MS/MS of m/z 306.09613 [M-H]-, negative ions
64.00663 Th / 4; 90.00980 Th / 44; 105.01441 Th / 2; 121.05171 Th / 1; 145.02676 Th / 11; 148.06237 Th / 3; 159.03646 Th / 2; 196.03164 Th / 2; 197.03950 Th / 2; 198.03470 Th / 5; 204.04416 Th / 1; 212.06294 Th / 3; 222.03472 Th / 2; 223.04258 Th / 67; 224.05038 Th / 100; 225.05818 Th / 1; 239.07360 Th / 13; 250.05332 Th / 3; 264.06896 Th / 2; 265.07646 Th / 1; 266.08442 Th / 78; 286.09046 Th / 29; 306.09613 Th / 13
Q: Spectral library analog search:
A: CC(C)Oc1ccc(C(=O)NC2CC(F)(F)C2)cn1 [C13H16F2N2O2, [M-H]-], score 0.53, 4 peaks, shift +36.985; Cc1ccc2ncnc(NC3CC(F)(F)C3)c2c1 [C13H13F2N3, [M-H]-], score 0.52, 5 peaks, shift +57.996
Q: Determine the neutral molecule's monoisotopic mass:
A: 307.1045
Q: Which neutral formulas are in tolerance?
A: C9H15F2N7OS (+2.3 ppm), C14H12F3N5 (-3.5 ppm), C8H20ClF2N5OS (-3.6 ppm); 20 CHNOPSFCl formulas within 5 ppm
Q: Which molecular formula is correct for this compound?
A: C14H12F3N5
Q: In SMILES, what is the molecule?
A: Cn1ncc2c(NCCc3ccc(F)c(F)c3F)ncnc21
Q: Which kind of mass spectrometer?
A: Orbitrap ID-X, MSn scans merged into one pseudo-MS2
Q: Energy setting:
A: NCE 15/20/40/60 merged
